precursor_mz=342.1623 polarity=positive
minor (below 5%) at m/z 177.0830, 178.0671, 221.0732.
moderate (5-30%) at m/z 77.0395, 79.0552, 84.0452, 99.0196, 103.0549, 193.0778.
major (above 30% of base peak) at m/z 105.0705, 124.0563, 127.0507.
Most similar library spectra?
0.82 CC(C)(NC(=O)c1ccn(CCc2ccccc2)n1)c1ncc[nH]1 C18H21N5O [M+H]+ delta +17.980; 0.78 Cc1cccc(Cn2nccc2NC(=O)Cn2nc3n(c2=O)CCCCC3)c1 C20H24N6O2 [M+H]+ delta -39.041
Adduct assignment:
[M+H]+
Formulas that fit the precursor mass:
C16H21F2N3O3 (-0.2 ppm), C19H20FN3O2 (+3.1 ppm), C19H23N3OS (-3.4 ppm), C11H24FN5O4S (+5.0 ppm), C15H26ClF2NO3 (-5.6 ppm); 43 CHNOPSFCl formulas within 10 ppm
Which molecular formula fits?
C19H20FN3O2
Fragment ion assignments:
193.0778 C10H10FN2O+, 127.0507 C5H7N2O2+, 124.0563 C7H7FN+, 99.0196 C3H3N2O2+, 84.0452 C4H6NO+
Precursor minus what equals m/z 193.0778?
C9H11NO
Functional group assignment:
lactam; urea; benzene ring; aryl fluoride
Molecular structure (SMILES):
CC(NC(=O)NC1CCN(c2ccccc2F)C1=O)c1ccccc1
Instrument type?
Bruker timsTOF Pro 2
Energy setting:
40 eV
CCS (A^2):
176.6
